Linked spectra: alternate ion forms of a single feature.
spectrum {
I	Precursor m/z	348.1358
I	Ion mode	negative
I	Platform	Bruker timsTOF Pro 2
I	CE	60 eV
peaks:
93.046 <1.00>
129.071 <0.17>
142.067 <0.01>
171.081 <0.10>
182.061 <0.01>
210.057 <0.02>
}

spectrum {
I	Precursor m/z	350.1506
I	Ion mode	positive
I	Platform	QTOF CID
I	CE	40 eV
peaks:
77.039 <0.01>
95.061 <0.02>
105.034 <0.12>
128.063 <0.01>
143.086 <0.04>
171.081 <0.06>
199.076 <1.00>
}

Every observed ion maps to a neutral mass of 349.1431 from 348.1358 as [M-H]-; 349.1433 from 350.1506 as [M+H]+.
What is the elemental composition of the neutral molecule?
C20H19N3O3
What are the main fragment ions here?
from the [M+H]+ precursor, 199.076 C13H11O2+, 171.081 C12H11O+, 143.086 C11H11+, 105.034 C7H5O+
Write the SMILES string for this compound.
c1(C)oc(-c2ccccc2)c(C(=O)NCC(=O)Nc2cccnc2)c1C
